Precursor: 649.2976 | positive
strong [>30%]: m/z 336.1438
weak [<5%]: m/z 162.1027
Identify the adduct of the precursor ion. [2M+Na]+
Best-fit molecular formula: C16H19N5O2
Substructure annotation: amide, methoxy, pyridine, pyrrolidine
Please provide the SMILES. COc1ncccc1C(=O)NCC1CCCN1c1cccnn1
MS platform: Bruker timsTOF Pro 2
CE: 60 eV
CCS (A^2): 248.2
